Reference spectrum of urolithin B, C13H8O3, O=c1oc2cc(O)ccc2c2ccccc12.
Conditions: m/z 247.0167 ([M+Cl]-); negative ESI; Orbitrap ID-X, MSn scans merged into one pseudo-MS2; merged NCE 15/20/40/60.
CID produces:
Tall [> 30 %]: m/z 211.0395 [C13H7O3-]
Medium [5–30 %]: m/z 139.0551, 167.0500 [C12H7O-]
Short [≤ 5 %]: m/z 41.0031, 117.0344
